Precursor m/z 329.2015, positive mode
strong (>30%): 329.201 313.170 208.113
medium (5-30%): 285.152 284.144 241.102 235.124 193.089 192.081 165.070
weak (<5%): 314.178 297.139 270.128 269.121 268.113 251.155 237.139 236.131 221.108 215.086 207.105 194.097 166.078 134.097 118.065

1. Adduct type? [M]+
2. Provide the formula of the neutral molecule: C23H25N2+
3. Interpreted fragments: 313.170 C22H21N2+; 241.102 C19H13+; 235.124 C16H15N2+; 208.113 C15H14N+; 165.070 C13H9+
4. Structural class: Benzenoids > Benzene and substituted derivatives > Diphenylmethanes
5. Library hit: Malachite green cation
6. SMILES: CN(C)c1ccc(C(=C2C=CC(=[N+](C)C)C=C2)c2ccccc2)cc1
7. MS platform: Orbitrap ID-X
8. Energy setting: NCE 20/60/75 merged
